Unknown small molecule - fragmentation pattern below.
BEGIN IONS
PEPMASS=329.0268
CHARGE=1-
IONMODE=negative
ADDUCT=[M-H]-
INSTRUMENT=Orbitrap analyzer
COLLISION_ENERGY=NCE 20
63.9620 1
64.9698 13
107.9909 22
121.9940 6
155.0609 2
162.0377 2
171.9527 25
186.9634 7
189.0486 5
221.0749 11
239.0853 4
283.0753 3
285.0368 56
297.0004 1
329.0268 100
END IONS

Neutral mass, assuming [M-H]-: 329.0268 + 1.0073 = 330.0341 Da.
Mass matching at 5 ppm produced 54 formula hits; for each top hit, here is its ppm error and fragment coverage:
C12H14N2O5S2 -1.0 ppm, 96%
C10H8F2N6O3S -1.8 ppm, 66%
C10H14ClF2N2O4P -2.1 ppm, 63%
C11H12FN4O3PS -3.3 ppm, 69%
C12H12ClFN4O2S -3.9 ppm, 69%
With C12H14N2O5S2, the peak at m/z 171.9527 becomes C5H2NO2S2-; with C11H12FN4O3PS it stays unassigned.
Fragment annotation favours C12H14N2O5S2, with a -1.0 ppm error and RDBE of 7.
Given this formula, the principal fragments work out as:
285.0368 C11H13N2O3S2-, loss of carbon dioxide (CO2)
186.9634 C5H3N2O2S2-, loss of C7H10O3
171.9527 C5H2NO2S2-, loss of C7H11NO3
107.9909 C5H2NS-, loss of C7H11NO5S
64.9698 HO2S-, loss of C12H12N2O3S
Fragment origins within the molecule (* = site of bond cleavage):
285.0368 *C1(OC)CCN(S(=O)(=O)c2ccc(C#N)s2)CC1
186.9634 *N(*)S(=O)(=O)c1ccc(C#N)s1
171.9527 *S(=O)(=O)c1ccc(C#N)s1
107.9909 *c1ccc(C#N)s1
Result: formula C12H14N2O5S2, SMILES OC(=O)C1(OC)CCN(S(=O)(=O)c2ccc(C#N)s2)CC1
